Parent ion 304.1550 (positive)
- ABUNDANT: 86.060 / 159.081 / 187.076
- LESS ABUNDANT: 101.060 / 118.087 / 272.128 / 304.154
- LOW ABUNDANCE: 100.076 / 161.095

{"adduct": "[M+H]+", "neutral_mass": "303.1471", "formula": "C17H21NO4", "precursor_ion": "C17H22NO4+", "smiles": "COC(=O)CCCNC(=O)Cc1coc2c(C)c(C)ccc12", "instrument": "Bruker timsTOF Pro 2", "collision_energy": "20 eV", "ccs": "174.2"}
